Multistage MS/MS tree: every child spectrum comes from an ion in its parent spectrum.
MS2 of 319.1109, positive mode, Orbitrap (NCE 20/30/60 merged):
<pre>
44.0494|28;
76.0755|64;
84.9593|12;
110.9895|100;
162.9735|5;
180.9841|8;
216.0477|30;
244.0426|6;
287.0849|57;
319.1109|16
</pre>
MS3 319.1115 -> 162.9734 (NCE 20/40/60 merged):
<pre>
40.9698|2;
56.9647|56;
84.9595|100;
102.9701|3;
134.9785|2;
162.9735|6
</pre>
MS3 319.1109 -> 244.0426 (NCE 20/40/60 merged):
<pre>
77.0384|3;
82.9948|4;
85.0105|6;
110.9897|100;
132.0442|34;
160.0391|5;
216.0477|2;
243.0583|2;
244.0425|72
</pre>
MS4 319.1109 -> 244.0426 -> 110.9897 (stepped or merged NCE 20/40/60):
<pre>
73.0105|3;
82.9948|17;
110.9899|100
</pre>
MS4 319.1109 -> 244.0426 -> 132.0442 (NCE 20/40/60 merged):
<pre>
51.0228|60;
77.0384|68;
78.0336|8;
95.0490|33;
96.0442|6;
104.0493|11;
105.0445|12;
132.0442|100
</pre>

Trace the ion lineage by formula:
C16H19N2O3S+ -(C3H9NO)-> C13H10NO2S+ -(C8H7NO)-> C5H3OS+
C16H19N2O3S+ -(C3H9NO)-> C13H10NO2S+ -(C5H4OS)-> C8H6NO+
1. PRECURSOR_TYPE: [M+H]+
2. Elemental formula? C16H18N2O3S
3. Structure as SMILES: COCCNC(=O)Cc1ccc(NC(=O)c2ccsc2)cc1
